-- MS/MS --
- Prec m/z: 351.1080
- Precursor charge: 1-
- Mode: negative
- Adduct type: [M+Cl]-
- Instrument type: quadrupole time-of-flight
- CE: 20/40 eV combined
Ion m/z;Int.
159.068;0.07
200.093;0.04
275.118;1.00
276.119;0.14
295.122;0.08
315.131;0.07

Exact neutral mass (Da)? 316.1372
Identify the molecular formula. C11H15F3N8
Detected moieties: tertiary amine, piperidine, trifluoromethyl
SMILES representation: FC(F)(F)Cn1nnnc1CN1CCCCC1c1nc[nH]n1
